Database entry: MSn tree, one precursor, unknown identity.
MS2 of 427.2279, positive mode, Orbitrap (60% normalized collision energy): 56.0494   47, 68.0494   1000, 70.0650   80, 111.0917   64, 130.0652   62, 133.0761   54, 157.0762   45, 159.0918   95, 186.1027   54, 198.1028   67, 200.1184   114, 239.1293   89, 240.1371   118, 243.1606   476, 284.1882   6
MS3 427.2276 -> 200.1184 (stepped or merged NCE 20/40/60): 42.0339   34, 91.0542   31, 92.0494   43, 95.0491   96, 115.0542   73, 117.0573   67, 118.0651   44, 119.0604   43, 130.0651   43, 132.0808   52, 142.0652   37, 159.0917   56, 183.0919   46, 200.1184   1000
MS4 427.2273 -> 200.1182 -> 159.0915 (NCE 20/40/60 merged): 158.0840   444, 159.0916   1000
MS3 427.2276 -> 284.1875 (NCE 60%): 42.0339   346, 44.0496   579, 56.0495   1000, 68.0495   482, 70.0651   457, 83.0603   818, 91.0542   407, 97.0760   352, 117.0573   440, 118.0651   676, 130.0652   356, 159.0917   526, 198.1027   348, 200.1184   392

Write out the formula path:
C22H31N6OS+ -(C10H17N3OS)-> C12H14N3+ -(C2H3N)-> C10H11N2+
C22H31N6OS+ -(C6H9NOS)-> C16H22N5+
- Ionization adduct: [M+H]+
- MolecularFormula: C22H30N6OS
- Library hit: Teneligliptin
- What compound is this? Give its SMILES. Cc1cc(N2CCN(C3CNC(C(=O)N4CCSC4)C3)CC2)n(-c2ccccc2)n1
